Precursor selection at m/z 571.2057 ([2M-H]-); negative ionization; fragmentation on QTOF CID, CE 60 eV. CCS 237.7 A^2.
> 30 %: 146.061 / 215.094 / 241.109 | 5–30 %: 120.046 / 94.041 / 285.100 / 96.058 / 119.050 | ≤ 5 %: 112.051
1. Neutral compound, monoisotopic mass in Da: 286.1066
2. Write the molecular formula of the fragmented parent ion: C28H27N8O6-
3. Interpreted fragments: 285.100 C14H13N4O3-, 241.109 C13H13N4O-, 215.094 C11H11N4O-, 146.061 C9H8NO-, 120.046 C7H6NO-, 96.058 C4H6N3-, 94.041 C4H4N3-
4. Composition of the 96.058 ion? C4H6N3-
5. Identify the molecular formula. C14H14N4O3
6. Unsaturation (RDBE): 10
7. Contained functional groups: carboxylic acid; amide; benzene ring
8. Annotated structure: Cc1nnc2n1CCN(C(=O)c1cccc(C(=O)O)c1)C2
